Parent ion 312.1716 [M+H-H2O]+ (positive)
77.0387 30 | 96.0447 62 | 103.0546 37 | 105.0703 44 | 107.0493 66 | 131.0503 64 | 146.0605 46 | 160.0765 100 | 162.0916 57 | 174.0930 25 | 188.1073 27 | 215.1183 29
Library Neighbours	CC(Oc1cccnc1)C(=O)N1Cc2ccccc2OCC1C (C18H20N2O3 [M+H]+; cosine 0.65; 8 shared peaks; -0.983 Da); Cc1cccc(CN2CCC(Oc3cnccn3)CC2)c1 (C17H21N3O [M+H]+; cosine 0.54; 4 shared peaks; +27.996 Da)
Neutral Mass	329.1739
Formula	C18H23N3O3
Fragments	162.0916 C10H12NO+, 160.0765 C10H10NO+, 131.0503 C9H7O+, 107.0493 C7H7O+, 96.0447 C5H6NO+
Smiles	Cc1cc(CN2CCN(C(=O)CCc3ccccc3O)CC2)on1
Instrument	Bruker timsTOF Pro 2
Collision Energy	60 eV
Ccs	175.7
